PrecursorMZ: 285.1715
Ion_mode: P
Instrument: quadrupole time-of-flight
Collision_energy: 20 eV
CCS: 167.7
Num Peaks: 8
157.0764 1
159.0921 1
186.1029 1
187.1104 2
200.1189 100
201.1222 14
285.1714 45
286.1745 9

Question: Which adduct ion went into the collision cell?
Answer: [M+H]+
Question: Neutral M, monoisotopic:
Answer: 284.1637
Question: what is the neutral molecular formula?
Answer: C16H20N4O
Question: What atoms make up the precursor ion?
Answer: C16H21N4O+
Question: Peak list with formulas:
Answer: 200.1189 C12H14N3+
Question: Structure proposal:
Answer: Cc1nc(CN(C)CC(=O)NC2CC2)nc2ccccc12
